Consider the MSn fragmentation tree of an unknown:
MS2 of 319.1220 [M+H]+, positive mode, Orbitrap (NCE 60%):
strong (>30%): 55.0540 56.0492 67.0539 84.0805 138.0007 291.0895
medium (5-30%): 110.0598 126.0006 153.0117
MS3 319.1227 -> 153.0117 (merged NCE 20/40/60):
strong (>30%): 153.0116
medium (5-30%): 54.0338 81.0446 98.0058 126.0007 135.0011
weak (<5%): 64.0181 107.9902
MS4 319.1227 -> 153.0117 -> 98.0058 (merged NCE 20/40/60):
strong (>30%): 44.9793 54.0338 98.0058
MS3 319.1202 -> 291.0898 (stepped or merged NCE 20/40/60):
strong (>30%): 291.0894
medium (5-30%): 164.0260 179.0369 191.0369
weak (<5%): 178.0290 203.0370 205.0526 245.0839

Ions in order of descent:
C15H19N4O2S+ -(C9H14N2O)-> C6H5N2OS+ -(C2HNO)-> C4H4NS+
C15H19N4O2S+ -(C2H4)-> C13H15N4O2S+
Q: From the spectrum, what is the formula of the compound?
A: C15H18N4O2S
Q: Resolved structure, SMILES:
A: Cc1ccc(OC2CCN(C(=O)Nc3cccs3)CC2)nn1
